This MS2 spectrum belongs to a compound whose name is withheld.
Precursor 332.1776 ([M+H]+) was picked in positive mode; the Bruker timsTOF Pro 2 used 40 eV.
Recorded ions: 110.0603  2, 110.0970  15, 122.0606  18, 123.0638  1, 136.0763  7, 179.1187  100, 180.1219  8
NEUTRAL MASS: 331.1696
PRECURSOR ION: C18H23FN3O2+
FRAGMENTS: 136.0763 C8H10NO+, 122.0606 C7H8NO+, 110.0970 C7H12N+
FORMULA: C18H22FN3O2
RDBE: 9
GROUPS: amide, tertiary amine, benzene ring, piperidine, aryl fluoride
SMILES: Cc1ccc(NC(=O)C(C)N2CCC(c3ncco3)CC2)cc1F
